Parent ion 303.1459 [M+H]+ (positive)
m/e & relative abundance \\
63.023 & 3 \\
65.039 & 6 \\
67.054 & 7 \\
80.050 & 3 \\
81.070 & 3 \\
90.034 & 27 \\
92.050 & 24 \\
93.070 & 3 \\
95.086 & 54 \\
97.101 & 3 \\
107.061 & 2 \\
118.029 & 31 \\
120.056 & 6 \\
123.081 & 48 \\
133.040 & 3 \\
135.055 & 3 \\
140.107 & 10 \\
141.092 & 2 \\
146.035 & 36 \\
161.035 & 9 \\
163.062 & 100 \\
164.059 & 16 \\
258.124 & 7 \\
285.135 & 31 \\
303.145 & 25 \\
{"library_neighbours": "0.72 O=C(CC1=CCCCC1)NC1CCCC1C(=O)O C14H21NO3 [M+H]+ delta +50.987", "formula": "C15H18N4O3", "smiles": "CC1(NC(=O)c2ccc3[nH]nnc3c2)CCCCC1C(=O)O", "name": "2-(1H-1,2,3-benzotriazole-5-amido)-2-methylcyclohexane-1-carboxylic acid", "instrument": "Bruker timsTOF Pro 2", "collision_energy": "20/40/60 eV combined", "ccs": "172.3"}
